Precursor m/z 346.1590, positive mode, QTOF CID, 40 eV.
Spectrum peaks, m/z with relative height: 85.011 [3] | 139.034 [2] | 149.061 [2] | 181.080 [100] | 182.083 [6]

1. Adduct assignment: [M+H]+
2. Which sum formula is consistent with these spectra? C18H23N3O2S
3. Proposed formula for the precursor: C18H24N3O2S+
4. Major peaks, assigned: 181.080 C9H13N2S+
5. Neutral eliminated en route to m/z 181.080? C9H11NO2
6. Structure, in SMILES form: COc1cc(C(=O)NCCc2csc(N3CCCC3)n2)ccc1C
7. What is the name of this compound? 3-methoxy-4-methyl-N-{2-[2-(pyrrolidin-1-yl)-1,3-thiazol-4-yl]ethyl}benzamide
